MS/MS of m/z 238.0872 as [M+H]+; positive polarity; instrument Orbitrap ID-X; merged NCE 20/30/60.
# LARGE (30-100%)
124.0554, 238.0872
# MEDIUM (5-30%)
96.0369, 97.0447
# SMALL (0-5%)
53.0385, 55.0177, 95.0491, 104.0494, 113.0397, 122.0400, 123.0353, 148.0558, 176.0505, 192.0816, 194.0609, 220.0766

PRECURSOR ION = C12H13FNO3+
FORMULA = C12H12FNO3
RDBE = 7
SMILES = O=C(O)C1CCC(=O)N(c2cccc(F)c2)C1
